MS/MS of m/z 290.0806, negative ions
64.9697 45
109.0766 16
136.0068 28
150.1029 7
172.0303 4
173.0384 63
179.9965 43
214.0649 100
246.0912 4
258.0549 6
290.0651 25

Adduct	[M-H]-
Formula	C10H17N3O5S
Fragments	258.0549 C9H12N3O4S-; 246.0912 C9H16N3O3S-; 214.0649 C8H12N3O2S-; 179.9965 C4H6NO5S-; 173.0384 C6H9N2O2S-; 136.0068 C3H6NO3S-; 109.0766 C6H9N2-; 64.9697 HO2S-
Smiles	COCC(NS(=O)(=O)c1cnc(C(C)C)[nH]1)C(=O)O
Instrument	Orbitrap ID-X
Collision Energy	NCE 20
